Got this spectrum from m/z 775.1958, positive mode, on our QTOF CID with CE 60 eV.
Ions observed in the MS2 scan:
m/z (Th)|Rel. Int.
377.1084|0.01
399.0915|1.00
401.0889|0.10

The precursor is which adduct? [2M+Na]+
Empirical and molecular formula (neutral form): C19H21ClN2O2S
